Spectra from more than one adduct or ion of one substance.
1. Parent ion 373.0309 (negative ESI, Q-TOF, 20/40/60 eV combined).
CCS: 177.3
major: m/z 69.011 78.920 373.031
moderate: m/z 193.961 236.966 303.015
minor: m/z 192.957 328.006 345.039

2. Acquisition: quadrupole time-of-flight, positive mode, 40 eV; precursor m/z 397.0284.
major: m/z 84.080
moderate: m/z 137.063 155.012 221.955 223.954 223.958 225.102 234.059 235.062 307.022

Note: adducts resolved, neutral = 374.0382 from 373.0309 as [M-H]-; 374.0392 from 397.0284 as [M+Na]+.
1. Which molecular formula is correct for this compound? C16H15BrN4O2
2. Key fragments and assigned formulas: from the [M+Na]+ precursor, 235.062 C13H7N4O+; 225.102 C14H13N2O+; 221.955 C9H5BrNO+; 84.080 C5H10N+
3. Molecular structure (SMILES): O=C(c1[nH]c2ccccc2c1Br)N1CCCCC1c1ncon1
